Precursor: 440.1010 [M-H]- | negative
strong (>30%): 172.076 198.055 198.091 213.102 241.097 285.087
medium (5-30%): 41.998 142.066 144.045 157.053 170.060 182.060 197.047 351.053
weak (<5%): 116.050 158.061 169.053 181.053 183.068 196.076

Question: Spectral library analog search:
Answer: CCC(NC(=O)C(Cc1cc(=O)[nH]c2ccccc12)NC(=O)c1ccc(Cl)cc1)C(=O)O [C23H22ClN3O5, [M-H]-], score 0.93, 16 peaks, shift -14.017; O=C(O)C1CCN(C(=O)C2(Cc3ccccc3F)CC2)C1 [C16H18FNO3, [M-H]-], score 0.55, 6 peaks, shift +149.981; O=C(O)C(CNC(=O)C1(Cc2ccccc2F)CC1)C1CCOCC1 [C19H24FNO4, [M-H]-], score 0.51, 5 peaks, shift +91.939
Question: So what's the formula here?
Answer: C22H20ClN3O5
Question: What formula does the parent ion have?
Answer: C22H19ClN3O5-
Question: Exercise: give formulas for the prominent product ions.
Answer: 285.087 C15H13N2O4-, 213.102 C13H13N2O-, 198.055 C12H8NO2-, 182.060 C12H8NO-, 172.076 C11H10NO-, 170.060 C11H8NO-, 144.045 C9H6NO-, 142.066 C10H8N-
Question: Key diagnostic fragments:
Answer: 41.998 = cyanate
Question: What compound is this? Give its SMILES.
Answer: CC(NC(=O)C(Cc1cc(=O)[nH]c2ccccc12)NC(=O)c1ccc(Cl)cc1)C(=O)O
Question: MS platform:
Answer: Orbitrap ID-X, MSn scans merged into one pseudo-MS2
Question: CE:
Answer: stepped or merged NCE 20/30/40/60
